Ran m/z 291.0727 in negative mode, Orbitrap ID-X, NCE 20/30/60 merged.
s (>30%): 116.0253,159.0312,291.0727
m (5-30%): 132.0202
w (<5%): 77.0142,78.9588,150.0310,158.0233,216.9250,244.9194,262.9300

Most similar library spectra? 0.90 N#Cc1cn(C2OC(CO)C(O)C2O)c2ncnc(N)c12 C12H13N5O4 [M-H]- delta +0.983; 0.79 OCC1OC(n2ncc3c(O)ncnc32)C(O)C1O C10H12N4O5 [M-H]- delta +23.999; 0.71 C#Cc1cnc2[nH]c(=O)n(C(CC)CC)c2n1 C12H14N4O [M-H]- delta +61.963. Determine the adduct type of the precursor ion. [M-H]-. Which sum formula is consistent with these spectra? C12H12N4O5. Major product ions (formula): 159.0312 C7H3N4O-, 132.0202 C6H2N3O-, 116.0253 C6H2N3-. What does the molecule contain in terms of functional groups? alcohol, nitrile, pyrimidine. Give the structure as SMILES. N#Cc1cn(C2OC(CO)C(O)C2O)c2nc[nH]c(=O)c12. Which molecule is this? Jaspamycin.
